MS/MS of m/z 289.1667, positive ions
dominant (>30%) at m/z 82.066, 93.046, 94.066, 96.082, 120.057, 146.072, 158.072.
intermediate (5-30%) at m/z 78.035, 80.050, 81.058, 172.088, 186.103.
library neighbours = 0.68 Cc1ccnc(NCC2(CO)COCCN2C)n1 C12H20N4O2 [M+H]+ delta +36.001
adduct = [M+H]+
neutral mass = 288.1586
candidate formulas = C15H20N4O2 (+2.8 ppm), C13H25N2O3P (-3.0 ppm), C10H21ClN8 (+5.7 ppm); 16 CHNOPSFCl formulas within 10 ppm
formula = C15H20N4O2
name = 2-ethoxy-1-(4-{[1,2,4]triazolo[4,3-a]pyridin-3-yl}piperidin-1-yl)ethan-1-one
smiles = CCOCC(=O)N1CCC(c2nnc3ccccn23)CC1
instrument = Bruker timsTOF Pro 2
collision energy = 60 eV
ccs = 162.8
